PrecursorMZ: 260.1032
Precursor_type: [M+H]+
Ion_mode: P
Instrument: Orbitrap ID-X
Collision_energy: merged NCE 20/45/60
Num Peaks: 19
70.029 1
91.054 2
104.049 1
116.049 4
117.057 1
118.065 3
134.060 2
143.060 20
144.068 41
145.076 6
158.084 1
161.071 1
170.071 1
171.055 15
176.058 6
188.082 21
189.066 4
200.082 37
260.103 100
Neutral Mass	259.0957
Precursor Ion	C13H14N3O3+
Fragments	200.082 C11H10N3O+; 188.082 C10H10N3O+; 144.068 C9H8N2+
Neutral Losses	C2H4O2 (acetic acid) to 200.082
Formula	C13H13N3O3
Rdbe	9
Groups	carboxylic acid, amide, benzene ring, imidazole
Smiles	O=C(O)CCNC(=O)c1cccc(-n2ccnc2)c1
